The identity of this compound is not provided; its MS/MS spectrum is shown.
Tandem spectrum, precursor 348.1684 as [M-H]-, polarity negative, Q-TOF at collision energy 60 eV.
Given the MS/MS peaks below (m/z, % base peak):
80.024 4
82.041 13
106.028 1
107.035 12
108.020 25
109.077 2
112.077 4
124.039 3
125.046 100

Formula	C16H23N5O4
Smiles	C1(C(=O)O)(C(=O)N2CCC(n3cnc(C(N)=O)c3N)CC2)CC1(C)C
Name	1-[4-(5-amino-4-carbamoyl-1H-imidazol-1-yl)piperidine-1-carbonyl]-2,2-dimethylcyclopropane-1-carboxylic acid
